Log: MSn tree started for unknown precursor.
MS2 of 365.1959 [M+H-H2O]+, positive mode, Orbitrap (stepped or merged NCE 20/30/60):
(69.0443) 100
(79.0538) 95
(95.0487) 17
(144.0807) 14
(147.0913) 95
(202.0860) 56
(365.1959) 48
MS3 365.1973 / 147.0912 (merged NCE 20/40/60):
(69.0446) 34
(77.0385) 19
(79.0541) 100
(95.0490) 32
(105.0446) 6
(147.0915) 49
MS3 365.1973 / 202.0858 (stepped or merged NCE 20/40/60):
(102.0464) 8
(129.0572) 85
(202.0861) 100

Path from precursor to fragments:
C21H25N4O2+, minus C12H14N2O2 gives C9H11N2+
C21H25N4O2+, minus C9H13N3 gives C12H12NO2+
Q: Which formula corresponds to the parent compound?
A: C21H26N4O3
Q: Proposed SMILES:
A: COCCn1ccc2c(C(=O)NC3CC(Cn4cccn4)CC3O)cccc21
